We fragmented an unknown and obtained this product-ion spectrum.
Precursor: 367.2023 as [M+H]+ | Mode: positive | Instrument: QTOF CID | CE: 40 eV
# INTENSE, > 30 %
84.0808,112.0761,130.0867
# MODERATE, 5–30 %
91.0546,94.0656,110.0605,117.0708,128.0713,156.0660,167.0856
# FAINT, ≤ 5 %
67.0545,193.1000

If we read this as [M+H]+, the neutral should be 367.2023 - 1.0073 = 366.1950 Da.
We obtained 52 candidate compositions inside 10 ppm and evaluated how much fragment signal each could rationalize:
C22H26N2O3 +1.9 ppm, 99%
C16H27N6O2P +4.7 ppm, 99%
C19H30N2O3S -7.3 ppm, 99%
Result: C22H26N2O3 (+1.9 ppm, RDBE 11). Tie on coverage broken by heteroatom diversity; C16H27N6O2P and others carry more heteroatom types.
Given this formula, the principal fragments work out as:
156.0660 C7H10NO3+, loss of C15H17N
130.0867 C6H12NO2+, loss of C16H15NO
128.0713 C6H10NO2+, loss of C16H17NO
112.0761 C6H10NO+, loss of C16H17NO2
110.0605 C6H8NO+, loss of C16H19NO2
91.0546 C7H7+, loss of C15H20N2O3; benzyl/tropylium
84.0808 C5H10N+, loss of C17H17NO3; tetrahydropyridinium (piperidine type)
Pieces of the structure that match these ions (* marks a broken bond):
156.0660 *C(=O)N1CCC(C(=O)O)CC1
130.0867 *N1CCC(C(=O)O)CC1
128.0713 *N1CCC(C(=O)O)CC1
84.0808 *C1CCN(*)CC1
We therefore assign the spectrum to O=C(O)C1CCN(C(=O)NCCC(c2ccccc2)c2ccccc2)CC1, a compound of formula C22H26N2O3.
